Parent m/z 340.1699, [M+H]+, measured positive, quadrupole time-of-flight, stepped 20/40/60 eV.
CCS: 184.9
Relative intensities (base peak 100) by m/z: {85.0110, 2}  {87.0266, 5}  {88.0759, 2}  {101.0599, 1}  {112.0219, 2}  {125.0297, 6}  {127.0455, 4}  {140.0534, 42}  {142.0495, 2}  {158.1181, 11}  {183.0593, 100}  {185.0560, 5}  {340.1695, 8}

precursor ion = C16H26N3O3S+
formula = C16H25N3O3S
rdbe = 6
groups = urea, morpholine, thiazole
name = N-[2-(5-ethyl-1,3-thiazol-2-yl)ethyl]-7-methyl-2,6-dioxa-9-azaspiro[4.5]decane-9-carboxamide
smiles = CCc1cnc(CCNC(=O)N2CC(C)OC3(CCOC3)C2)s1
